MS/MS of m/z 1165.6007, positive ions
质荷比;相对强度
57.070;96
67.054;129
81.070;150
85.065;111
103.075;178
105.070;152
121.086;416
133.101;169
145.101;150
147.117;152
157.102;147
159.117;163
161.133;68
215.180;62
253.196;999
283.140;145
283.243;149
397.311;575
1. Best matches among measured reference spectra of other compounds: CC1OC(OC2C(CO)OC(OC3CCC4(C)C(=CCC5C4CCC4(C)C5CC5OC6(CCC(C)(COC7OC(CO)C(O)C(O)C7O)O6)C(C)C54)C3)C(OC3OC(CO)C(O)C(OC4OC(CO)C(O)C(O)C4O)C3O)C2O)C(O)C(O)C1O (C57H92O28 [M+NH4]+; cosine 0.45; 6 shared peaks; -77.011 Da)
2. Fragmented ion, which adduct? [M+H]+
3. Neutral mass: 1164.5928
4. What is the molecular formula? C56H92O25
5. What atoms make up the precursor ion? C56H93O25+
6. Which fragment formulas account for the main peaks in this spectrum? 397.311 C27H41O2+, 253.196 C19H25+, 147.117 C11H15+, 145.101 C11H13+, 133.101 C10H13+, 121.086 C5H13O3+, 105.070 C8H9+, 81.070 C6H9+
7. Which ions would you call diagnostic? 57.070 = butyl cation
8. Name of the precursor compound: Glyco-diosgenin
9. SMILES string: CC1CCC2(OC1)OC1CC3C4CC=C5CC(OCCC(COC6OC(CO)C(OC7OC(CO)C(O)C(O)C7O)C(O)C6O)COC6OC(CO)C(OC7OC(CO)C(O)C(O)C7O)C(O)C6O)CCC5(C)C4CCC3(C)C1C2C
10. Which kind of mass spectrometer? Orbitrap ID-X, MSn scans merged into one pseudo-MS2
11. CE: merged NCE 15/20/40/60
